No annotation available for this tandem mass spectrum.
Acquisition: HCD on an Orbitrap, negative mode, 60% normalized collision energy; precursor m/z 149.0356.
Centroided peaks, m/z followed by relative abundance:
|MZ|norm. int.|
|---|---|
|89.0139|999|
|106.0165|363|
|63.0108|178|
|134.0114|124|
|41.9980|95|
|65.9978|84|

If [M-H]- is correct, the neutral compound is 149.0356 + 1.0073 = 150.0429 Da.
Unique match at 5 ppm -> C7H6N2O2 (-0.3 ppm, RDBE = 6)
Candidate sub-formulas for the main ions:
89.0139 C5HN2-, loss of C2H4O2
63.0108 C4HN-, loss of C3H4NO2
41.9980 CNO-, loss of C6H5NO; cyanate
The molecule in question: 3-Pyridinecarbonitrile, 1,2-dihydro-4-methoxy-2-oxo- (C7H6N2O2), SMILES COc1cc[nH]c(=O)c1C#N.
Pathway/superclass/class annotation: Alkaloids / Nicotinic acid alkaloids / Pyridine alkaloids
